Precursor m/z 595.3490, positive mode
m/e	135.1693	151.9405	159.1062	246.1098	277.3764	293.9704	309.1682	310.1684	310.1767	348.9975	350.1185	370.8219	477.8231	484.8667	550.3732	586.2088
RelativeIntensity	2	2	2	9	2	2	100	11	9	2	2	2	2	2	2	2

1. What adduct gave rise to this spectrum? [2M+Na]+
2. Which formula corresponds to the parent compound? C16H22N4O
3. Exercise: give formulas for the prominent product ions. 309.1682 C16H22N4NaO+
4. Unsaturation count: 8
5. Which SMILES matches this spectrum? CC#CCNC(=O)NCc1ccc(C)nc1N1CCCC1
6. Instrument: Bruker timsTOF Pro 2
7. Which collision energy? 20 eV
8. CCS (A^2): 242.2
